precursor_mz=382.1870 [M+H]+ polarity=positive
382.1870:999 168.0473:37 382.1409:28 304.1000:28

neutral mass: 381.1801
formula: C20H23N5O3
rdbe: 12
instrument: Orbitrap ID-X
collision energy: NCE 20
